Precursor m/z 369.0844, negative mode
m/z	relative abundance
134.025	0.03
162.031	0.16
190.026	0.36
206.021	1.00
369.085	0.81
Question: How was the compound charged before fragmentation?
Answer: [M-H]-
Question: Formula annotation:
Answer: C17H14N4O6
Question: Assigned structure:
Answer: COc1ccc(-c2nonc2NC(=O)c2cccc([N+](=O)[O-])c2)cc1OC
Question: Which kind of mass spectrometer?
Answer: Bruker timsTOF Pro 2
Question: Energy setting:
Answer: 20 eV
Question: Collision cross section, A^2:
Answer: 183.2
